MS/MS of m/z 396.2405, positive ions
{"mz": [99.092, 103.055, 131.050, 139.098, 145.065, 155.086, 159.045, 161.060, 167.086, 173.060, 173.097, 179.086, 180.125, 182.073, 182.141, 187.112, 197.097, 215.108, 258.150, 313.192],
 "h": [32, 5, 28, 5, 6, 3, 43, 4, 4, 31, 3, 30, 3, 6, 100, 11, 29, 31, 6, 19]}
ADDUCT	[M+H]+
FORMULA	C22H29N5O2
FRAGMENTS	215.108 C14H15O2+; 197.097 C14H13O+; 182.141 C8H16N5+; 179.086 C14H11+; 173.060 C11H9O2+; 159.045 C10H7O2+; 131.050 C9H7O+; 99.092 C5H11N2+
SMILES	Cc1nc(CN2CCN(C(=O)C3CC34CC(C)(C)Oc3ccccc34)CC2)n[nH]1
INSTRUMENT	Bruker timsTOF Pro 2
COLLISION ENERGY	40 eV
CCS	202.1
